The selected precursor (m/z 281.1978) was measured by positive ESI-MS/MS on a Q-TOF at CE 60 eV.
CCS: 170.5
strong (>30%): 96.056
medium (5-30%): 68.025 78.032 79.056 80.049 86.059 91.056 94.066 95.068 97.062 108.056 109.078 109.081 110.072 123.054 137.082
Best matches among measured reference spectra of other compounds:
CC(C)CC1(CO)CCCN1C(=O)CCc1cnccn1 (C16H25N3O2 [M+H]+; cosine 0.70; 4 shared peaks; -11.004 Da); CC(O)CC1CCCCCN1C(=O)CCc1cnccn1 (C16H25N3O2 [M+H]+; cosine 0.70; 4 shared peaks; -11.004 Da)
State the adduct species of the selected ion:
[M+H]+
Mass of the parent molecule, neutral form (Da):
280.1899
Possible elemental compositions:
C11H25FN4O3 (-1.9 ppm), C14H24N4O2 (+2.1 ppm), C13H29ClN2O2 (-4.4 ppm), C9H25ClN8 (+5.2 ppm), C13H28O6 (+6.9 ppm); 7 CHNOPSFCl formulas within 10 ppm
Which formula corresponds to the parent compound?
C14H24N4O2
Structure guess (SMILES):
COCC(O)CN1CCc2nnn(C3CC(C)C3)c2C1
Which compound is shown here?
1-methoxy-3-[3-(3-methylcyclobutyl)-3H,4H,5H,6H,7H-[1,2,3]triazolo[4,5-c]pyridin-5-yl]propan-2-ol
